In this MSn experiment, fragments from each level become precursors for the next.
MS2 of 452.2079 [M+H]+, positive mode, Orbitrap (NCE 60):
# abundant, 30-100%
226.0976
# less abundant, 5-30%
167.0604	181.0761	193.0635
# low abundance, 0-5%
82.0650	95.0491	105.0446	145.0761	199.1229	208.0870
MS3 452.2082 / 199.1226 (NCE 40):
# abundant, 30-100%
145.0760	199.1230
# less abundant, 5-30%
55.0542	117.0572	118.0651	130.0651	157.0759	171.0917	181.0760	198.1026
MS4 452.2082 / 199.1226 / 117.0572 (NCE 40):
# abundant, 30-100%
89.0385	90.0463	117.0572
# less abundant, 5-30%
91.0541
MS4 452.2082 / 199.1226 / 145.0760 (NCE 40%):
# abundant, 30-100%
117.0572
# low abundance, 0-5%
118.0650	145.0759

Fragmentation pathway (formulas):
C27H26N5O2+, minus C14H11N3O2 gives C13H15N2+, minus C5H8N gives C8H7N+
C27H26N5O2+, minus C14H11N3O2 gives C13H15N2+, minus C4H6 gives C9H9N2+
1. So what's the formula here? C27H25N5O2
2. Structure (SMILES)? Cc1nn(-c2ccccc2)c2nc(C(=O)N3CCC(C4C(=O)Nc5ccccc54)CC3)ccc12
